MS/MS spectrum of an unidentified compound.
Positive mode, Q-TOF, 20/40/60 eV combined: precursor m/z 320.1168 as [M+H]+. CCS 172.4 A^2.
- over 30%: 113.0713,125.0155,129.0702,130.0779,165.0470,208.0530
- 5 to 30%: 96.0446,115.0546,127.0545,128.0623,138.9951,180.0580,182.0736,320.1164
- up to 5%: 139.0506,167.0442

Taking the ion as [M+H]+, the neutral mass is 320.1168 - 1.0073 = 319.1095 Da.
54 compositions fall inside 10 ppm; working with C16H18ClN3O2 (+2.4 ppm; RDBE 9).
How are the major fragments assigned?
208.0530 C11H11ClNO+, loss of C5H8N2O
182.0736 C10H13ClN+, loss of C6H6N2O2
165.0470 C10H10Cl+, loss of C6H9N3O2
130.0779 C10H10+, loss of C6H9ClN3O2
129.0702 C10H9+, loss of C6H10ClN3O2
128.0623 C10H8+, loss of C6H11ClN3O2
125.0155 C7H6Cl+, loss of C9H13N3O2; chlorobenzyl
115.0546 C9H7+, loss of C7H12ClN3O2
113.0713 C5H9N2O+, loss of C11H10ClNO
Cleaved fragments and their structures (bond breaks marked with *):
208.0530 *C(=O)N1CCCC1c1cccc(Cl)c1
182.0736 *N1CCCC1c1cccc(Cl)c1
165.0470 *CCCC(*)c1cccc(Cl)c1
125.0155 *C(*)c1cccc(Cl)c1
It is 2-(3-chlorophenyl)-N-[(5-methyl-1,2-oxazol-3-yl)methyl]pyrrolidine-1-carboxamide, C16H18ClN3O2; SMILES string Cc1cc(CNC(=O)N2CCCC2c2cccc(Cl)c2)no1.
